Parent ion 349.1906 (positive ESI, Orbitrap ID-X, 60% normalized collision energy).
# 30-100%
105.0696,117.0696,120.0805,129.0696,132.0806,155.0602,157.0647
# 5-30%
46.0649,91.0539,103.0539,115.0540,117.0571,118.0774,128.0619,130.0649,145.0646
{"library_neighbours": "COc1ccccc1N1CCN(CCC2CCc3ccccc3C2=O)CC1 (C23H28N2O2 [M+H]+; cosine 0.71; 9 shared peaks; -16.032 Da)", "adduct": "[M+H]+", "neutral_mass": "348.1838", "formula": "C22H24N2O2", "precursor_ion": "C22H25N2O2+", "fragments": "157.0647 C11H9O+, 155.0602 C10H7N2+, 145.0646 C10H9O+, 132.0806 C9H10N+, 129.0696 C10H9+, 120.0805 C8H10N+, 117.0696 C9H9+, 105.0696 C8H9+", "diagnostic_ions": "91.0539 = benzyl/tropylium", "smiles": "CN(C)C(CNC(=O)COc1ccc2ccccc2c1)c1ccccc1"}
